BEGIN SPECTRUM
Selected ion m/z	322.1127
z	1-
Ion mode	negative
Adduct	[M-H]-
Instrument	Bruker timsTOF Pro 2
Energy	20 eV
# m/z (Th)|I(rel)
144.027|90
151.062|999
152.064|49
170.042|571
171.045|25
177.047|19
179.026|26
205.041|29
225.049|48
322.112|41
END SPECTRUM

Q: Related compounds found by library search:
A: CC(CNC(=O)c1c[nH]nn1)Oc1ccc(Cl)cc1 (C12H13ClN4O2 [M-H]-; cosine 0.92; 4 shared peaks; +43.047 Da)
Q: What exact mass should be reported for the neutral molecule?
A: 323.1194
Q: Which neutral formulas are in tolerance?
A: C14H15F2N5O2 (+1.8 ppm), C9H15F6N5O (+5.9 ppm), C15H24Cl2FNO (-5.9 ppm); 43 CHNOPSFCl formulas within 10 ppm
Q: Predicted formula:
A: C14H15F2N5O2
Q: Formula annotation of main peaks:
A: 170.042 C8H6F2NO-, 151.062 C6H7N4O-, 144.027 C6H4F2NO-
Q: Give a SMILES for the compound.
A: CC(C)c1nnnn1CC(=O)N1CCOc2c(F)ccc(F)c21
